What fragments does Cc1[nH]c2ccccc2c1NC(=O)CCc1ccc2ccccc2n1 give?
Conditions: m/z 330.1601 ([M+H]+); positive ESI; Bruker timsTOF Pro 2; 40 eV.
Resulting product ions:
184.0765, int 100
156.0814, int 86
145.0765, int 10
128.0500, int 10
142.0659, int 6
130.0657, int 5
Collision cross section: 182.9
